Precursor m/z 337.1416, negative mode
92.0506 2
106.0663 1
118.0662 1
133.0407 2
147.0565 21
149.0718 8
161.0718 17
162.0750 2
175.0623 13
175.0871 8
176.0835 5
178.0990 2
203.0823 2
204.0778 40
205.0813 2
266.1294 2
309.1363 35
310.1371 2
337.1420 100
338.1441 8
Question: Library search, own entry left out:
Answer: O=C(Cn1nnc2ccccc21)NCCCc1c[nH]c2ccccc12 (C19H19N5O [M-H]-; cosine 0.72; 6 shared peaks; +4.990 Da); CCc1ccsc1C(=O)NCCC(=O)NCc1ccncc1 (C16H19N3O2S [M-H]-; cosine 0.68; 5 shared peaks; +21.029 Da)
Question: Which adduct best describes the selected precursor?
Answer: [M-H]-
Question: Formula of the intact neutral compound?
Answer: C17H18N6O2
Question: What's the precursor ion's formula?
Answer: C17H17N6O2-
Question: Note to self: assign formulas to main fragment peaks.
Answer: 204.0778 C10H10N3O2-, 176.0835 C9H10N3O-, 175.0623 C8H7N4O-, 161.0718 C9H9N2O-, 149.0718 C8H9N2O-, 147.0565 C8H7N2O-
Question: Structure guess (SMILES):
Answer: O=C(CCNC(=O)Cn1nnc2ccccc21)NCc1cccnc1
Question: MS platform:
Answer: Bruker timsTOF Pro 2
Question: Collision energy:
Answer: 20 eV
Question: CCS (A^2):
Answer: 188.8
